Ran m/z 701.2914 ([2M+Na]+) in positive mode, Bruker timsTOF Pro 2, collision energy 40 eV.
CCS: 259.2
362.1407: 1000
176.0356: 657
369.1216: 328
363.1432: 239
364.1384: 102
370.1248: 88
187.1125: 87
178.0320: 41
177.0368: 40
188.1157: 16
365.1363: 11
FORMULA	C17H25NO4S
PRECURSOR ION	C34H50N2NaO8S2+
FRAGMENTS	362.1407 C17H25NNaO4S+, 178.0320 C9H8NOS+, 176.0356 C4H11NNaO3S+
SMILES	COC(C)CS(=O)(=O)NC1CC2(CCCC2)Oc2ccccc21
NAME	N-{3,4-dihydrospiro[1-benzopyran-2,1'-cyclopentan]-4-yl}-2-methoxypropane-1-sulfonamide
